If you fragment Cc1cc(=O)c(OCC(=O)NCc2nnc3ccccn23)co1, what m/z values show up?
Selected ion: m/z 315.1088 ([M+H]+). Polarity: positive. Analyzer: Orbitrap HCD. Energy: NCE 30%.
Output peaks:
<peaks>
99.055	17
111.055	15
120.056	6
132.056	77
139.039	76
146.084	4
148.076	5
167.034	100
189.063	38
189.078	5
315.108	14
</peaks>
